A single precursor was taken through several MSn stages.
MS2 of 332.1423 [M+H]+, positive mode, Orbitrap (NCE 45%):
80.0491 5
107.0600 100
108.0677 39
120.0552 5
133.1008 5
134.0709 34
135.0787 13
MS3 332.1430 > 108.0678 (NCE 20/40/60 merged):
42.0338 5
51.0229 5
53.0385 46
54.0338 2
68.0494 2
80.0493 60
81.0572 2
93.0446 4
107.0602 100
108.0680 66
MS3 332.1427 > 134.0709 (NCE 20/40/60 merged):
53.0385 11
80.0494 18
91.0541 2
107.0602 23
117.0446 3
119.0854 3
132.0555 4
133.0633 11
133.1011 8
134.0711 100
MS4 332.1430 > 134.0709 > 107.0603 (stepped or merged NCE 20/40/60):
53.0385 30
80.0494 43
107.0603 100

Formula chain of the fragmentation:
C17H22N3O2S+ -(C11H14NO2S)-> C6H8N2+
C17H22N3O2S+ -(C10H14O2S)-> C7H8N3+ -(CHN)-> C6H7N2+
1. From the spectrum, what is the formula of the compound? C17H21N3O2S
2. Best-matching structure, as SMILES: Cc1cc(C)c(C)c(S(=O)(=O)N2CCc3ncncc3C2)c1C
